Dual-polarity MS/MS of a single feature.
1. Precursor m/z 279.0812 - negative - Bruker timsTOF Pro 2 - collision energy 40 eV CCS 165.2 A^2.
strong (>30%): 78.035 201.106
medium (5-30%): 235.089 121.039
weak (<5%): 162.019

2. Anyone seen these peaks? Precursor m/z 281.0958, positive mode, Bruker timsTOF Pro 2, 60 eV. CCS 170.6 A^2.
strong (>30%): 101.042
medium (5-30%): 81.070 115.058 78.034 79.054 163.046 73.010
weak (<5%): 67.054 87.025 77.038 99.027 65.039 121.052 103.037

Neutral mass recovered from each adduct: 280.0885 from 279.0812 as [M-H]-; 280.0885 from 281.0958 as [M+H]+.
1. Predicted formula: C13H16N2O3S
2. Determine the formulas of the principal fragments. from the [M+H]+ precursor, 115.058 C6H11S+, 101.042 C5H9S+, 81.070 C6H9+, 79.054 C6H7+, 78.034 C5H4N+
3. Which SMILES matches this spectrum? CC1(CNC(=O)c2ccc(C(=O)O)nc2)CCCS1
